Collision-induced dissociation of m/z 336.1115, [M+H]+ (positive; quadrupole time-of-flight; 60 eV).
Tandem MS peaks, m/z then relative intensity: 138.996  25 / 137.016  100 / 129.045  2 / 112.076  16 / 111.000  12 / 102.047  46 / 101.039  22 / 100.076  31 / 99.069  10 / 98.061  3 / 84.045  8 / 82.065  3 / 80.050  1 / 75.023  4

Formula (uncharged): C16H18ClN3O3
What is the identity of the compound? (2R,3S)-4-{[5-(3-chlorophenyl)-1,3-oxazol-2-yl]methyl}-2-methylmorpholine-3-carboxamide
Structural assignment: CC1OCCN(Cc2ncc(-c3cccc(Cl)c3)o2)C1C(N)=O
